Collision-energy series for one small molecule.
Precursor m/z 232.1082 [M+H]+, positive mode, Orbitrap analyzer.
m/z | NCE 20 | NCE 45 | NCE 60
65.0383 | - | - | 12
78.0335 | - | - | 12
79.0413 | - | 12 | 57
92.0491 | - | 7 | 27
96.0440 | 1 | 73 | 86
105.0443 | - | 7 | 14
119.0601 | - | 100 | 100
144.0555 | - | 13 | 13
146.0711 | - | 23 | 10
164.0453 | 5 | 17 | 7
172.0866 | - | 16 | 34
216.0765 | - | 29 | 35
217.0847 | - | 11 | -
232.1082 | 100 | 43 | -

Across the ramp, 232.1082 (C12H14N3O2+) is the base peak at the low end and 119.0601 (C7H7N2+) at the high end.
Predicted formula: C12H13N3O2. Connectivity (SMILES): CC(C)c1cc(C(=O)O)nn1-c1ccncc1. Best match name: 5-(propan-2-yl)-1-(pyridin-4-yl)-1H-pyrazole-3-carboxylic acid.
